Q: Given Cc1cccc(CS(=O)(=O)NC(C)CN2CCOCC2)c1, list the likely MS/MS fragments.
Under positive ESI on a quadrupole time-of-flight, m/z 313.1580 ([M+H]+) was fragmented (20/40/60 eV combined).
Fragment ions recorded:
<pre>
77.0391 / 12 = C6H5+
79.0546 / 11 = C6H7+
103.0551 / 8 = C8H7+
105.0707 / 100 = C8H9+
128.1078 / 10 = C7H14NO+
143.1189 / 2 = C7H15N2O+
162.1284 / 4
313.1587 / 48 = C15H25N2O3S+
</pre>
Ion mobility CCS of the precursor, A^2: 167.4
